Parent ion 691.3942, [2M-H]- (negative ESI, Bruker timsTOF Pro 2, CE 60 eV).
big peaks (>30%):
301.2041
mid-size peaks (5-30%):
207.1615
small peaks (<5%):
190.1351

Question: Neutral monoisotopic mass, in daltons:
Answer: 346.2005
Question: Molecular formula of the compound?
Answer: C18H26N4O3
Question: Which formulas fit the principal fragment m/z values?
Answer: 301.2041 C17H25N4O-; 207.1615 C11H19N4-
Question: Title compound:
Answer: 1-(4-{[5-(propan-2-yl)-1H-1,2,4-triazol-3-yl]methyl}piperidine-1-carbonyl)cyclopent-3-ene-1-carboxylic acid
Question: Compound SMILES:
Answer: CC(C)c1nc(CC2CCN(C(=O)C3(C(=O)O)CC=CC3)CC2)n[nH]1
